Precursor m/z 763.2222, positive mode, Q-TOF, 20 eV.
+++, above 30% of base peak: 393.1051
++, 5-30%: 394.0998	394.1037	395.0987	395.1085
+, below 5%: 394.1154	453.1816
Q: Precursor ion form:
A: [2M+Na]+
Q: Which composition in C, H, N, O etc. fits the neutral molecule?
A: C20H19FN2O2S
